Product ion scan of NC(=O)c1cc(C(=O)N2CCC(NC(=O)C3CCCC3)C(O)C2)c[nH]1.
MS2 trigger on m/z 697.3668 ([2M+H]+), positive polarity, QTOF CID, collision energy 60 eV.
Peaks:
m/z 70.0643/30 "C4H8N+"; 82.0648/517 "C5H8N+"; 99.0919/62 "C5H11N2+"; 114.0904/44 "C6H12NO+"; 117.1029/47 "C5H13N2O+"; 120.0079/223 "C6H2NO2+"; 137.0348/700 "C6H5N2O2+"; 150.0923/108 "C9H12NO+"; 195.1496/531 "C11H19N2O+"; 213.1600/1000 "C11H21N2O2+"; 235.1207/33 "C11H15N4O2+"; 253.1304/111 "C11H17N4O3+"; 314.1504/28 "C17H20N3O3+"; 331.1773/45 "C17H23N4O3+".
Collision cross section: 258.9
